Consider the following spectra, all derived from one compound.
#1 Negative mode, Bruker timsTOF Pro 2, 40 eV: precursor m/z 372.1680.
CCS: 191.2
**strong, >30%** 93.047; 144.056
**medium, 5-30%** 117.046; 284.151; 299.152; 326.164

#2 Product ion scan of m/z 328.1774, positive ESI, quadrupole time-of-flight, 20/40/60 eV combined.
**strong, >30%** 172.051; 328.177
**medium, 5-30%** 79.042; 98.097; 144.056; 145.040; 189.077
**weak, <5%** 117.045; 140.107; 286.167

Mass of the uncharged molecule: 327.1698 from 372.1680 as [M+HCOO]-; 327.1701 from 328.1774 as [M+H]+.
FORMULA	C17H21N5O2
FRAGMENTS	from the [M+HCOO]- precursor, 326.164 C17H20N5O2-, 299.152 C16H19N4O2-, 284.151 C15H18N5O-, 144.056 C8H6N3-, 93.047 C5H5N2-
SMILES	n1ccc(-n2cc(C(=O)NC3CCN(C(C)=O)C(C)C3)cn2)cc1
